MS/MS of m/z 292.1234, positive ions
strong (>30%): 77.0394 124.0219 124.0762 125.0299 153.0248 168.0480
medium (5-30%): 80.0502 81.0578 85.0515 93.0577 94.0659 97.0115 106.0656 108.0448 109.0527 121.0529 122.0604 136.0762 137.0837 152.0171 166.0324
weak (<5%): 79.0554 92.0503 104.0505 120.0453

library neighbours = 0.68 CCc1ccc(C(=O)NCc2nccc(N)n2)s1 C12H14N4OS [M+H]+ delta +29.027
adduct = [M+H]+
formula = C13H17N5OS
fragments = 168.0480 C8H10NOS+; 153.0248 C5H5N4S+; 125.0299 C6H7NS+; 124.0762 C7H10NO+; 124.0219 C6H6NS+
rdbe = 8
smiles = C=CCn1c(N)nnc1SCc1cc(OC)c(C)cn1
name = 5-{[(4-methoxy-5-methylpyridin-2-yl)methyl]sulfanyl}-4-(prop-2-en-1-yl)-4H-1,2,4-triazol-3-amine
instrument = Bruker timsTOF Pro 2
collision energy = 60 eV
ccs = 168.1
